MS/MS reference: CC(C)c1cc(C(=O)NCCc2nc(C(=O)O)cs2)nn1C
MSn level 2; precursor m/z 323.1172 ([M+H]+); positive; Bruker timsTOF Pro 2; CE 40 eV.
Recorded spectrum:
strong (>30%): 151.0871 [C8H11N2O+] 138.0013 [C6H4NOS+]
medium (5-30%): 156.0118 [C6H6NO2S+]
weak (<5%): 136.0638 [C7H8N2O+] 112.0220 [C5H6NS+] 110.0066 [C5H4NS+]
CCS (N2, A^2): 177.6
